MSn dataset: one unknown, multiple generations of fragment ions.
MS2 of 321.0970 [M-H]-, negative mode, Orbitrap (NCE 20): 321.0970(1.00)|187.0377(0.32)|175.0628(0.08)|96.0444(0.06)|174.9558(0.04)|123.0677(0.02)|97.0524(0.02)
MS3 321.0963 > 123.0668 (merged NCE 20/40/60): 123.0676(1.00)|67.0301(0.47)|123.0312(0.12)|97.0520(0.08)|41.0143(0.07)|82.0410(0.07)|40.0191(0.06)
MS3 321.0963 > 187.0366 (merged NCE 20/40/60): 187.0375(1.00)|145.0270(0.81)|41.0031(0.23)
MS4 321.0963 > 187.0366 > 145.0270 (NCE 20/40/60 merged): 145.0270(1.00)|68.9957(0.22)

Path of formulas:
C15H12F3N4O- -(C3H7FN4O)-> C12H5F2-
{"formula": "C15H13F3N4O", "smiles": "Cc1nc(NCc2ccc(-c3cccc(C(F)(F)F)c3)o2)n[nH]1"}
